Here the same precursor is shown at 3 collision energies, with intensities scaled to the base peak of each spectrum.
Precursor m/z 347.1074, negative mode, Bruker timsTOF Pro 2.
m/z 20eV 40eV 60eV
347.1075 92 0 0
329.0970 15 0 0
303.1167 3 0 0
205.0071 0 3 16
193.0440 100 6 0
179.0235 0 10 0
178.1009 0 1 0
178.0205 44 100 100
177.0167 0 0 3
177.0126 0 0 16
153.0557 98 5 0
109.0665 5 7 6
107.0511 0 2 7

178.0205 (C8H6N2OS-) becomes the base peak at high energy, while 193.0440 (C9H9N2OS-) holds that role at low energy.
Adduct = [M-H]-
Fragments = 329.0970 C17H17N2O3S-, 205.0071 C9H5N2O2S-, 193.0440 C9H9N2OS-, 178.0205 C8H6N2OS-, 177.0126 C8H5N2OS-, 153.0557 C8H9O3-
Formula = C17H20N2O4S
Smiles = COc1cc2nc(C)sc2cc1NC(=O)CC1(C(=O)O)CCCC1
